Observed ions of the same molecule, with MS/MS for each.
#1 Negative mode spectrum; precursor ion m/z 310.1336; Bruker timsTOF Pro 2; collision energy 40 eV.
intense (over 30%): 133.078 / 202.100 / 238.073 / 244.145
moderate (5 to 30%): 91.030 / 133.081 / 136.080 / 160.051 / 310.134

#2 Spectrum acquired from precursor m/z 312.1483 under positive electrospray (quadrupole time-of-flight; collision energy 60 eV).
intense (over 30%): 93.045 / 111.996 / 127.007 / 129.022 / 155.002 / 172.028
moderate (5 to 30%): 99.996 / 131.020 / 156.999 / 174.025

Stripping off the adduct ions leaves 311.1409 from 310.1336 as [M-H]-, 311.1410 from 312.1483 as [M+H]+.
formula	C15H22ClN3O2
fragments	from the [M+H]+ precursor, 172.028 C6H7ClN3O+; 155.002 C6H4ClN2O+; 129.022 C5H6ClN2+; 127.007 C5H4ClN2+; 111.996 C5H3ClN+
smiles	CCC(CO)Nc1ncc(C(=O)NC2CCCC2)cc1Cl
